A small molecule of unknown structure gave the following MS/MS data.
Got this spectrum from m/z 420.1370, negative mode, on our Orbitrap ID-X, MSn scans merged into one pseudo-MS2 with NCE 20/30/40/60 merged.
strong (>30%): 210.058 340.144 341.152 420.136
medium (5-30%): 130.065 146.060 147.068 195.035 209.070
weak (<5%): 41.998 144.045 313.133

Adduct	[M-H]-
Formula	C23H23N3O3S
Smiles	c1(Cc2ccc(NC(=O)c3ccc4c(c3)CCCN4S(C)(=O)=O)cc2)ccncc1
